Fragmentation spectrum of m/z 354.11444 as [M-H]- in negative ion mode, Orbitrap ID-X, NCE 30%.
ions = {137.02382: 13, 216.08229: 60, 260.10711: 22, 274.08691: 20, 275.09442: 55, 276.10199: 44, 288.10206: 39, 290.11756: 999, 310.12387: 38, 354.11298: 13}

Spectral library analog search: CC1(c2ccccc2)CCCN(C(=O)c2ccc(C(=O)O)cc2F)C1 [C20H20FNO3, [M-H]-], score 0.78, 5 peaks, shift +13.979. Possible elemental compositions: C20H18FNO4 (-0.8 ppm), C11H21N3O10 (-2.8 ppm), C14H22N5O2PS (-4.1 ppm), C15H22ClN5OS (-4.6 ppm); 43 CHNOPSFCl formulas within 5 ppm. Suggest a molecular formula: C20H18FNO4. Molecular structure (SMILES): COc1cccc(-c2ccc(NC(=O)C3=C(C(=O)O)CCC3)c(F)c2)c1. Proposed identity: Vidofludimus.
